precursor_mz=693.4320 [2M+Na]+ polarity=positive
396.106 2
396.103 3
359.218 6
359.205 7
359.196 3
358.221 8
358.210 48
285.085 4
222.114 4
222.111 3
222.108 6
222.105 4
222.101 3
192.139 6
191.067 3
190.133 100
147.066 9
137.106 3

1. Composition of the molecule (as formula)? C18H29N3O3
2. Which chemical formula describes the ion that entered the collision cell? C36H58N6NaO6+
3. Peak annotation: 358.210 C18H29N3NaO3+; 222.111 C10H17NNaO3+; 190.133 C11H16N3+
4. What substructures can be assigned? carboxylic acid, amide, pyrazole
5. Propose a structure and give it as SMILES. CCn1nc(C)c(CN(C)C(=O)C2(C(=O)O)C(C)(C)C2(C)C)c1C
6. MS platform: Bruker timsTOF Pro 2
7. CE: 40 eV
8. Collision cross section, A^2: 247.3
